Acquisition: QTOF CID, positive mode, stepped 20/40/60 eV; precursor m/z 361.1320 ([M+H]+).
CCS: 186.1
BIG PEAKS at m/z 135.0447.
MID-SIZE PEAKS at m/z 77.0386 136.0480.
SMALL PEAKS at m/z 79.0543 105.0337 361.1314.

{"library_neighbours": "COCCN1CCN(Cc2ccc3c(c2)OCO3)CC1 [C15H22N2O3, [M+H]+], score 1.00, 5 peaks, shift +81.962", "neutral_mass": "360.1241", "formula": "C19H21ClN2O3", "precursor_ion": "C19H22ClN2O3+", "fragments": "135.0447 C8H7O2+; 105.0337 C7H5O+; 77.0386 C6H5+", "groups": "amide, tertiary amine, benzene ring, aryl chloride", "smiles": "CCN(CC(=O)NCc1ccc(Cl)cc1)Cc1ccc2c(c1)OCO2"}
